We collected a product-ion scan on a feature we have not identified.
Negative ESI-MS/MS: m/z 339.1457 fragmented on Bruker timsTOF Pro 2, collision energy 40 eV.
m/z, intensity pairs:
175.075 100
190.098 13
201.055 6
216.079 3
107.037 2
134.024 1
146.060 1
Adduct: [M-H]-
Formula: C18H20N4O3
Smiles: COc1ccccc1NC(=O)Cc1c(C)nc2c(c1C)c(=O)[nH]n2C
